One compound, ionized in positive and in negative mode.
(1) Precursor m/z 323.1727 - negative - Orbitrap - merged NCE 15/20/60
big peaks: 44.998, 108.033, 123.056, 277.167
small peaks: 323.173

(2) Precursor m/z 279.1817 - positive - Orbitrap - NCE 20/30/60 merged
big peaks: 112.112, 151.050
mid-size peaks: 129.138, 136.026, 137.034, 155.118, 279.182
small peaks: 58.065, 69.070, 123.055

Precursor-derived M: 278.1745 from 323.1727 as [M+HCOO]-; 278.1744 from 279.1817 as [M+H]+.
Deduce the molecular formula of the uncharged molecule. C14H22N4O2. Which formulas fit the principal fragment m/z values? from the [M+H]+ precursor, 155.118 C8H15N2O+; 151.050 C7H7N2O2+; 136.026 C6H4N2O2+; 129.138 C7H17N2+; 112.112 C7H14N+. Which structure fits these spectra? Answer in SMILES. COc1ccc(NC(=O)NCC2CCN(C)CC2)cn1.
